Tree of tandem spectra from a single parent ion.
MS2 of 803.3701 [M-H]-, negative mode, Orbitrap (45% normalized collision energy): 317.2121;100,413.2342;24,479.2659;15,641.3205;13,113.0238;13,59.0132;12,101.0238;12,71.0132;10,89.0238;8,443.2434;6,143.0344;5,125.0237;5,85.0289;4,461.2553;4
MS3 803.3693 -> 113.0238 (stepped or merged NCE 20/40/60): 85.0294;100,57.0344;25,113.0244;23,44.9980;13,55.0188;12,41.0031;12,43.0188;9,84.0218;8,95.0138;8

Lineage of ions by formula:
C38H59O18- -(C33H54O15)-> C5H5O3-
{"formula": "C38H60O18", "smiles": "C1(OC2OC(CO)C(O)C(O)C2O)C(OC23CCC4C(CCC5C(C)(C(=O)O)CCCC45C)(CC2=C)C3)OC(CO)C(O)C1OC1OC(CO)C(O)C(O)C1O", "name": "Rebaudioside B"}
